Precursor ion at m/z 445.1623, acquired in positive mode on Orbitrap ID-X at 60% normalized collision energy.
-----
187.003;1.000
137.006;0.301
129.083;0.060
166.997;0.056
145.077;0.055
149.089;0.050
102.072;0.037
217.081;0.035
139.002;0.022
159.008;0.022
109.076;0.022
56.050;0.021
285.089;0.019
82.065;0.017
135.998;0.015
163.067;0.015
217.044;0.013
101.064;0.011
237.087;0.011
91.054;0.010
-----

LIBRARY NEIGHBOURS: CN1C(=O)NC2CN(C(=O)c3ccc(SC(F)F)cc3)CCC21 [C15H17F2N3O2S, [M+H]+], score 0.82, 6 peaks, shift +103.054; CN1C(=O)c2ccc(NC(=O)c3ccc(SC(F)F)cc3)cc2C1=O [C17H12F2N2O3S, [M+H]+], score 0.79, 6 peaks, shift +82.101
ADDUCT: [M+H]+
CANDIDATE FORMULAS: C21H22F2N6OS (+1.4 ppm), C13H26F2N8O3S2 (+2.9 ppm), C18H29ClN6OS2 (+3.9 ppm); 124 CHNOPSFCl formulas within 5 ppm
FORMULA: C21H22F2N6OS
PRECURSOR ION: C21H23F2N6OS+
FRAGMENTS: 187.003 C8H5F2OS+, 166.997 C8H4FOS+, 137.006 C7H5OS+
RDBE: 13
SMILES: Cc1ccc(-n2nnnc2CN2CCN(C(=O)c3ccccc3SC(F)F)CC2)cc1
